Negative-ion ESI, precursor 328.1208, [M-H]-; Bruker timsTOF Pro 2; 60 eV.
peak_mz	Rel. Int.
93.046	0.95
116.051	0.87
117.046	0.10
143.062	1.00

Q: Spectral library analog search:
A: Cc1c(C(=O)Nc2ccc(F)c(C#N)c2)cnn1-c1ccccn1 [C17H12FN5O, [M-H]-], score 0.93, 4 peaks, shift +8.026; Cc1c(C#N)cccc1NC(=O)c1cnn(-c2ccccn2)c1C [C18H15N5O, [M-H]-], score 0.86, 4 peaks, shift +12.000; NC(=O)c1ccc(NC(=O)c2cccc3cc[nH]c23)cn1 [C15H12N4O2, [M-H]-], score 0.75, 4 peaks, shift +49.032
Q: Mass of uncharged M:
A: 329.1277
Q: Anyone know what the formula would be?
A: C19H15N5O
Q: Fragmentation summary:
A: 143.062 C9H7N2-, 93.046 C5H5N2-
Q: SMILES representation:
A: Cc1c(C(=O)Nc2cnc3ccccc3c2)cnn1-c1ccccn1
